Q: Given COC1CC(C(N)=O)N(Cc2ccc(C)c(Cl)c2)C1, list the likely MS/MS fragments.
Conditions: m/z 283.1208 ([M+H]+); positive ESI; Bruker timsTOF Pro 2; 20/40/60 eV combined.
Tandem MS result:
m/z | Int. (%) | assignment
139.0322 | 100 | C8H8Cl+
238.0998 | 71 | C13H17ClNO+
103.0557 | 19 | C8H7+
283.1223 | 14 | C14H20ClN2O2+
77.0393 | 9 | C6H5+
206.0740 | 2 | C12H13ClN+
100.0772 | 2 | C5H10NO+
CCS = 164.7
